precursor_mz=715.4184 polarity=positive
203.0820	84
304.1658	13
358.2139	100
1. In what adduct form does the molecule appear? [2M+H]+
2. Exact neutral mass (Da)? 357.2052
3. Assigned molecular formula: C20H27N3O3
4. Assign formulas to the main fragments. 358.2139 C20H28N3O3+; 304.1658 C16H22N3O3+; 203.0820 C11H11N2O2+
5. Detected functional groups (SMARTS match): amide; lactam; aniline nitrogen; benzene ring; piperidine
6. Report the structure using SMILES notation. CN1CCC(=O)Nc2cc(C(=O)N3CCCC(OCC4CC4)C3)ccc21
7. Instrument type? Bruker timsTOF Pro 2
8. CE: stepped 20/40/60 eV
9. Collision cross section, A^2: 261.2
